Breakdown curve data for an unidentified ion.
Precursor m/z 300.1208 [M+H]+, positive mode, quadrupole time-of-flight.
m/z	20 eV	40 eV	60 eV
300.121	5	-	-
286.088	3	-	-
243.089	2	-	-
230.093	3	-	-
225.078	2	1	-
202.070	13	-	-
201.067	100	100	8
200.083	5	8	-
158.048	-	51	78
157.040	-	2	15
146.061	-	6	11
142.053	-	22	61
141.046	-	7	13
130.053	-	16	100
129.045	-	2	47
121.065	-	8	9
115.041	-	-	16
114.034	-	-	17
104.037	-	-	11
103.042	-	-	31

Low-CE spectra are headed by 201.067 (C11H9N2O2+); high-CE spectra are headed by 130.053 (C8H6N2+).
Fragment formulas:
201.067 C11H9N2O2+; 157.040 C9H5N2O+; 142.053 C9H6N2+; 141.046 C9H5N2+; 130.053 C8H6N2+; 129.045 C8H5N2+
Formula:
C13H13N7O2
What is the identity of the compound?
1-(4-methoxyphenyl)-N-[(1H-1,2,3,4-tetrazol-5-yl)methyl]-1H-pyrazole-3-carboxamide
Which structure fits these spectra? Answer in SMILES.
c1(-n2ccc(C(=O)NCc3nnn[nH]3)n2)ccc(OC)cc1
